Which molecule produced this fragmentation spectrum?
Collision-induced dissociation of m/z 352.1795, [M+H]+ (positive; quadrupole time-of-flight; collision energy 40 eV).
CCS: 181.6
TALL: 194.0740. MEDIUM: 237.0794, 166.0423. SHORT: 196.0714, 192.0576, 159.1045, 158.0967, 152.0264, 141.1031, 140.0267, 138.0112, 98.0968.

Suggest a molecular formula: C18H26ClN3O2. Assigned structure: CN(CC1(CO)CC1)C(=O)NC1CCCN(c2ccccc2Cl)C1. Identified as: 1-[1-(2-chlorophenyl)piperidin-3-yl]-3-{[1-(hydroxymethyl)cyclopropyl]methyl}-3-methylurea.
